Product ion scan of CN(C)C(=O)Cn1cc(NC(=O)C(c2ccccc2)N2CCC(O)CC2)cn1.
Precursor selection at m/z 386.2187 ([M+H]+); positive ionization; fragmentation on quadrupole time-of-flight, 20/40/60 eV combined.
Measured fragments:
- large: 190.123 [C12H16NO+]	386.220 [C20H28N5O3+]
- medium: 91.055 [C7H7+]	157.076 [C10H9N2+]	184.087 [C11H10N3+]	212.082 [C12H10N3O+]	257.140 [C14H17N4O+]	285.135 [C15H17N4O2+]
CCS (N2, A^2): 190.3
